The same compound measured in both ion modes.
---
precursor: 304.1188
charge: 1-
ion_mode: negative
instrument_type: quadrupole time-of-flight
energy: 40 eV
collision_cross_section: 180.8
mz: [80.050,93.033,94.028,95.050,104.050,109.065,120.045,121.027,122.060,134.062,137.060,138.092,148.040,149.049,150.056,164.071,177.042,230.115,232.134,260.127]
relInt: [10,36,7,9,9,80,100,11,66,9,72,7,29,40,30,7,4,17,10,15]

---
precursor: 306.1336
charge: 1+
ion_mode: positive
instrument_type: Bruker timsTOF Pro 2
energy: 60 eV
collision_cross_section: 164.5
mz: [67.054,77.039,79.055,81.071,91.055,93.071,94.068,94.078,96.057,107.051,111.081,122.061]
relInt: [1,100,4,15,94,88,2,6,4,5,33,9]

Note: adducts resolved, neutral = 305.1261 from 304.1188 as [M-H]-; 305.1263 from 306.1336 as [M+H]+.
Formula: C16H19NO5
Fragments: from the [M-H]- precursor, 149.049 C8H7NO2-; 137.060 C8H9O2-; 122.060 C7H8NO-; 120.045 C7H6NO-; 109.065 C7H9O-
Smiles: O=C(O)C1c2ccoc2CCN1C(=O)C1OCC2CCCC21
